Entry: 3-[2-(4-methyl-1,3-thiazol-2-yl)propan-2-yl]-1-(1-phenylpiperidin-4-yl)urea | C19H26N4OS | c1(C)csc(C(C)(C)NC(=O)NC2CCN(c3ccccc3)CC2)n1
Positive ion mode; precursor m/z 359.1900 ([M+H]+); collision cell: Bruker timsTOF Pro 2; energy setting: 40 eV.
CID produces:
peakList = [
    (203.118, 9, "C12H15N2O+"),
    (160.113, 17, "C11H14N+"),
    (158.097, 2, "C11H12N+"),
    (140.053, 100, "C7H10NS+")
]
Collision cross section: 187.3
